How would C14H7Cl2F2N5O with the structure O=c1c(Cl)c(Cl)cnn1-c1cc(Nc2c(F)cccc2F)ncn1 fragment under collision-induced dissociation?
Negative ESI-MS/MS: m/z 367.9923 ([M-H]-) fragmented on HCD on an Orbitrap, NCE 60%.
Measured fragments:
30-100%: 74.003; 184.030; 227.035
5-30%: 220.030
